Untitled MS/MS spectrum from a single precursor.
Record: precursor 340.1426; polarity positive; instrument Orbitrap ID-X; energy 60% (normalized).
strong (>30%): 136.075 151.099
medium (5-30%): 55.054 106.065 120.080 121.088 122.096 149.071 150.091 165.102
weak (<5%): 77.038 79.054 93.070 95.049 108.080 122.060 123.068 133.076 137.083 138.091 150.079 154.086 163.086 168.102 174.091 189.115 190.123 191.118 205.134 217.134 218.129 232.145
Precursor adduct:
[M+H]+
What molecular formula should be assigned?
C14H21N5O3S
Translate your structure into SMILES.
CC(C)(c1nnn(Cc2ncc(C)c(OC)c2C)n1)S(C)(=O)=O
